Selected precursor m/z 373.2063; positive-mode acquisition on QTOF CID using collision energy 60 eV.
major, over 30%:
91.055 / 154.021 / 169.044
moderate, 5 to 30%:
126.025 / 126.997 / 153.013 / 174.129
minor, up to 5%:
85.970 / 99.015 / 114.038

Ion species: [M+H]+
Q: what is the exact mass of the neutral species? 372.1984
Report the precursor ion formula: C20H29N4OS+
Assign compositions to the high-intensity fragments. 169.044 C7H9N2OS+, 154.021 C6H6N2OS+, 91.055 C7H7+
How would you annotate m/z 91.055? C7H7+
If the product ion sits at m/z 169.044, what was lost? C13H20N2
Structurally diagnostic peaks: 91.055 = benzyl/tropylium
Neutral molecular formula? C20H28N4OS
rdbe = 9
What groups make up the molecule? tertiary amine, urea, benzene ring, piperidine, thiazole
Structure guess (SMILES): C1CN(Cc2ccccc2)CCC1N(C)C(=O)Nc1ncc(C(C)C)s1
